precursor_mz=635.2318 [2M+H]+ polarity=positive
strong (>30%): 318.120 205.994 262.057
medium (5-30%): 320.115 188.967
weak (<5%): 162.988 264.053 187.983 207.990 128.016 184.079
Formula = C14H23NO3S2
Smiles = CCC(C)N(C(=O)c1cc(S(C)(=O)=O)cs1)C(C)CC
Name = N,N-bis(butan-2-yl)-4-methanesulfonylthiophene-2-carboxamide
Instrument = Bruker timsTOF Pro 2
Collision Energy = 20/40/60 eV combined
Ccs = 236.6
